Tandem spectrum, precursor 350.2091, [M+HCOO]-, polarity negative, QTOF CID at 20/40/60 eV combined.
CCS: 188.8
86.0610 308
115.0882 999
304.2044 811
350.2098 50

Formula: C17H27N3O2
Fragments: 304.2044 C17H26N3O2-, 115.0882 C5H11N2O-, 86.0610 C4H8NO-
Groups: amide; urea; benzene ring
Smiles: CC(NC(=O)NCC(C)(C)C(N)=O)C(C)(C)c1ccccc1
